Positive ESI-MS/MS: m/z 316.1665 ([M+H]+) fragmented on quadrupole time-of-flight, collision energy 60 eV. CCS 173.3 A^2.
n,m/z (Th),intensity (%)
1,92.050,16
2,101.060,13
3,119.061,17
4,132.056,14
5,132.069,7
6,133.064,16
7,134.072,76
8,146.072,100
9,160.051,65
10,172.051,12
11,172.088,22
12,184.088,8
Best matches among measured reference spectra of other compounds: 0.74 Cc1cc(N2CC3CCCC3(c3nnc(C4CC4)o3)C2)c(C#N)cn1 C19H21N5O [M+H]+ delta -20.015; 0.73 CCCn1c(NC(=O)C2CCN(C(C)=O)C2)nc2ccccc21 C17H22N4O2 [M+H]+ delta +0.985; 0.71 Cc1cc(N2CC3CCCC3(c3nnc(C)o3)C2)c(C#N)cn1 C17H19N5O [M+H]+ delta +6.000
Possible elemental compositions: C11H27Cl2N5O (-0.1 ppm), C16H26ClNO3 (-2.8 ppm), C17H21N3O3 (+3.0 ppm), C13H25F3NO2P (+5.5 ppm); 34 CHNOPSFCl formulas within 10 ppm
From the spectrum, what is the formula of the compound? C17H21N3O3
Elemental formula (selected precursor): C17H22N3O3+
Assigned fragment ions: 172.088 C10H10N3+; 172.051 C9H6N3O+; 160.051 C8H6N3O+; 146.072 C8H8N3+; 134.072 C7H8N3+; 132.056 C7H6N3+; 119.061 C7H7N2+; 101.060 C5H9O2+
List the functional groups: amide; benzene ring; imidazole
Structure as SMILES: CC1OCCOC1C(=O)Nc1nc2ccccc2n1CC1CC1
